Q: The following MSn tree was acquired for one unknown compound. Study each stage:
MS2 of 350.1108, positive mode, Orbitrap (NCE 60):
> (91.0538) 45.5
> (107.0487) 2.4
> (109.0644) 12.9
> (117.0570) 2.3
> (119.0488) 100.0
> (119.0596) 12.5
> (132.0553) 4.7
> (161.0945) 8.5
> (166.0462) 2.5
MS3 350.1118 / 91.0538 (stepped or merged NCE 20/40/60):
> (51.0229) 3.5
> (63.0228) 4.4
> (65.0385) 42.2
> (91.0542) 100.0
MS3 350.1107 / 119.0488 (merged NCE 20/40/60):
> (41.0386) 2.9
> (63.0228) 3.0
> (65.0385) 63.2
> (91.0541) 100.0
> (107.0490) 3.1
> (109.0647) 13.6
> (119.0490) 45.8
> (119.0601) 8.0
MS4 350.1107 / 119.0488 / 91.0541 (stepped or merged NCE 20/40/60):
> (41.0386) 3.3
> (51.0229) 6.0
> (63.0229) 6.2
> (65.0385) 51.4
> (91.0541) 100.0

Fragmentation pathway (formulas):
C17H15F3N3O2+, minus C10H8F3N3O2 gives C7H7+
C17H15F3N3O2+, minus C9H8F3N3O gives C8H7O+, minus CO gives C7H7+
ADDUCT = [M+H]+
FORMULA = C17H14F3N3O2
SMILES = c1c(C)cccc1C(=O)N1N=C(c2ccncc2)CC1(O)C(F)(F)F
